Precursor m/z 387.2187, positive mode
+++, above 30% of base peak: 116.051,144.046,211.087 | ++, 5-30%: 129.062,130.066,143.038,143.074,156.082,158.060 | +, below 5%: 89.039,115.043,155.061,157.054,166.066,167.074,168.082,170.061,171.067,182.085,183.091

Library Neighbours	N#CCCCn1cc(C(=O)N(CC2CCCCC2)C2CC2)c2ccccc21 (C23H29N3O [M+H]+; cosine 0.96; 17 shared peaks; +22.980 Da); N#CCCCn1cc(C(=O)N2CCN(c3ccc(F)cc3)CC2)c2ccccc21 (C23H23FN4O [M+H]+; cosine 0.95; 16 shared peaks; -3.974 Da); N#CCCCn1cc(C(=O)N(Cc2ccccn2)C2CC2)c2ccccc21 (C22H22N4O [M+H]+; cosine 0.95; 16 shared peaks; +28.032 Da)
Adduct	[M+H]+
Neutral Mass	386.2107
Formula	C24H26N4O
Precursor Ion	C24H27N4O+
Fragments	211.087 C13H11N2O+, 158.060 C10H8NO+, 157.054 C10H7NO+, 156.082 C11H10N+, 144.046 C9H6NO+, 143.074 C10H9N+, 130.066 C9H8N+, 116.051 C8H6N+
Rdbe	14
Smiles	N#CCCCn1cc(C(=O)N2CCN(Cc3ccccc3)CC2)c2ccccc21
Instrument	Bruker timsTOF Pro 2
Collision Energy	60 eV
Ccs	195.3
